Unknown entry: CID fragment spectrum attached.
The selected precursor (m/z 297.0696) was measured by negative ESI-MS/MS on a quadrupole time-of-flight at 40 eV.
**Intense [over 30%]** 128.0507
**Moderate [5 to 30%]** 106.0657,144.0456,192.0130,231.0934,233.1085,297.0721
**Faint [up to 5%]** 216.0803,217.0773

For [M-H]- the neutral molecule weighs 297.0696 + 1.0073 = 298.0769.
Filtering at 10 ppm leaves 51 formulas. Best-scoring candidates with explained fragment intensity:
C8H18N4O4S2 -0.2 ppm, 100%
C16H14N2O2S -2.4 ppm, 100%
C7H16FN6O2PS -2.8 ppm, 100%
C13H15FN2O3S -6.3 ppm, 100%
Although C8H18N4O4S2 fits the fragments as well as C16H14N2O2S does, the formula is C16H14N2O2S (-2.4 ppm, RDBE 11).
MS2 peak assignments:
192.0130 C9H6NO2S-, loss of C7H7N
128.0507 C9H6N-, loss of C7H7NO2S
106.0657 C7H8N-, loss of C9H5NO2S
Likely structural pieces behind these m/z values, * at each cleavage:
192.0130 *S(=O)(=O)c1cccc2ncccc12
128.0507 *c1cccc2ncccc12
106.0657 *Nc1ccccc1C
Assigned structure Cc1ccccc1NS(=O)(=O)c1cccc2ncccc12; molecular formula C16H14N2O2S.
